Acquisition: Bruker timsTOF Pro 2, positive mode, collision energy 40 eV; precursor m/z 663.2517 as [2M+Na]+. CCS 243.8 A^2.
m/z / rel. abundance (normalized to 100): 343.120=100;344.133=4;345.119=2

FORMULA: C15H20N4O2S
